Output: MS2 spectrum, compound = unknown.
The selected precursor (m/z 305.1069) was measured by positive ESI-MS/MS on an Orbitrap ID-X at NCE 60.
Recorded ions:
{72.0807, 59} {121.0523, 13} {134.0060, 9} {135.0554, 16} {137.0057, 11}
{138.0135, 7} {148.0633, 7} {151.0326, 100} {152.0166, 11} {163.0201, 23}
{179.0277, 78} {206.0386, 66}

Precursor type [M+H]+; M(neutral) = 305.1069 - 1.0073 = 304.0996 Da.
A 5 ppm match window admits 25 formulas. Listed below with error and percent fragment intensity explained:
C14H16N4O2S +0.7 ppm, 100%
C13H18ClFN2O3 +2.1 ppm, 65%
C11H17FN4O3S -3.0 ppm, 83%
C9H17ClN8S +3.6 ppm, 84%
C12H21N2O3PS -4.7 ppm, 78%
Formula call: C14H16N4O2S | +0.7 ppm | RDBE 9
Product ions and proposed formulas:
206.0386 C9H8N3OS+, loss of C5H9NO
121.0523 C7H7NO+, loss of C7H10N3OS
72.0807 C4H10N+, loss of C10H7N3O2S
Substructures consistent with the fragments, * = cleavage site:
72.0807 *N1CCCC1
Our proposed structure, Cc1ccc(C(c2sc3ncnn3c2O)N2CCCC2)o1, matches the formula C14H16N4O2S.
